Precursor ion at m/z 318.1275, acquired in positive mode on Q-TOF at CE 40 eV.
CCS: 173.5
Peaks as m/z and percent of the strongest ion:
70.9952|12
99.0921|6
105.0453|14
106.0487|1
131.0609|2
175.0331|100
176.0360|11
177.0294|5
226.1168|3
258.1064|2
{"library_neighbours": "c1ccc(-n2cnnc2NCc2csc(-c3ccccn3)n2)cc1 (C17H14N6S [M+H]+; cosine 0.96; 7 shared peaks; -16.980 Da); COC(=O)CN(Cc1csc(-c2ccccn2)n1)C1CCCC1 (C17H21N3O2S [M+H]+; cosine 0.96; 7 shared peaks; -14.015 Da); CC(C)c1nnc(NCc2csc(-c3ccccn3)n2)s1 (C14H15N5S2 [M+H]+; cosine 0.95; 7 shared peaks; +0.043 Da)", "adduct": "[M+H]+", "formula": "C16H19N3O2S", "name": "methyl (2R)-1-{[2-(pyridin-2-yl)-1,3-thiazol-4-yl]methyl}piperidine-2-carboxylate", "smiles": "COC(=O)C1CCCCN1Cc1csc(-c2ccccn2)n1"}
